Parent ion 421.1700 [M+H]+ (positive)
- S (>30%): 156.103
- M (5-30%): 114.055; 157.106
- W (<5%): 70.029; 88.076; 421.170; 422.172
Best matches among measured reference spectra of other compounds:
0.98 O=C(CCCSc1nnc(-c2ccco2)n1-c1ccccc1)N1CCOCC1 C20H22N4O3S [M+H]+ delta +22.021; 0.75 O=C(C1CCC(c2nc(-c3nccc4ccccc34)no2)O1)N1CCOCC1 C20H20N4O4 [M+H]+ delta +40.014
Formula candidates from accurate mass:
C23H24N4O2S (+1.7 ppm), C25H25ClN2O2 (+5.4 ppm), C15H23ClF2N8O2 (+6.3 ppm); 178 CHNOPSFCl formulas within 10 ppm
Q: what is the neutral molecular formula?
C23H24N4O2S
Which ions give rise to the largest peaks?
156.103 C8H14NO2+, 114.055 C5H8NO2+, 70.029 C3H4NO+
Give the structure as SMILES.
N1(C(=O)CCCSc2nnc(-c3ccccc3)c(-c3ccccc3)n2)CCOCC1
Instrument:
Bruker timsTOF Pro 2
Which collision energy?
20/40/60 eV combined
Collision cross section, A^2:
207.7
